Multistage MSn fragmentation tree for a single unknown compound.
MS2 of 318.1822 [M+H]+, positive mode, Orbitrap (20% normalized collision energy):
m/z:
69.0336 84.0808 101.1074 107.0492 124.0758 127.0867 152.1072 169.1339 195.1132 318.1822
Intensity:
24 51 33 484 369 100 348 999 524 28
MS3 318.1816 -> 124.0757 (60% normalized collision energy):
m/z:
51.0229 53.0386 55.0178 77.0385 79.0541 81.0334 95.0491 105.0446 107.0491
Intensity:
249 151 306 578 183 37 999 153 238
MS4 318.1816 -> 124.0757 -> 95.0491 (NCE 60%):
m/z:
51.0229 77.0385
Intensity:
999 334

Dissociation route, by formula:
C17H24N3O3+ -(C10H14N2O2)-> C7H10NO+ -(CH3N)-> C6H7O+
formula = C17H23N3O3
smiles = O=C(NCc1cccc(O)c1)NC1CCN(C(=O)C2CC2)CC1
